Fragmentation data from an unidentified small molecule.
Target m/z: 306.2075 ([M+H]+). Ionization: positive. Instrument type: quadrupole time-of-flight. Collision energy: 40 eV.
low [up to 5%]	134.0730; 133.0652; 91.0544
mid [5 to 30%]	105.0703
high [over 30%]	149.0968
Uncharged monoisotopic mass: 305.1991. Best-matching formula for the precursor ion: C18H28NO3+. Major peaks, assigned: 149.0968 C10H13O+; 134.0730 C9H10O+; 133.0652 C9H9O+; 105.0703 C8H9+. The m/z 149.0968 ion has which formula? C10H13O+. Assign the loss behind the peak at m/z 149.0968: C8H15NO2. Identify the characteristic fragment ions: 91.0544 = benzyl/tropylium. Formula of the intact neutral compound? C18H27NO3. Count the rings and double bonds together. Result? 6. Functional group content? amide; methoxy; benzene ring. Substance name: N-[(4-methoxy-3,5-dimethylphenyl)methyl]-N-methyl-3-(oxolan-2-yl)propanamide. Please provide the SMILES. COc1c(C)cc(CN(C)C(=O)CCC2CCCO2)cc1C.
